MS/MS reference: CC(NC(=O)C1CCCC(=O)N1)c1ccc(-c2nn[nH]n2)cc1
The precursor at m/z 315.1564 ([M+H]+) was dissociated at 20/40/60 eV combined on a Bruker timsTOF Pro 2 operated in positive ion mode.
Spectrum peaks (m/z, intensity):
# s (above 30% of base peak)
145.0762 [C9H9N2+]
# m (5-30%)
77.0392 [C6H5+] 91.0546 [C7H7+] 98.0603 [C5H8NO+] 101.0389 [C8H5+] 103.0547 [C8H7+] 104.0621 [C8H8+] 115.0548 116.0600 [C4H8N2O2+] 128.0498 [C9H6N+] 130.0655 [C9H8N+] 143.0817 [C6H11N2O2+] 173.0824 [C9H9N4+]
Collision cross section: 170.6
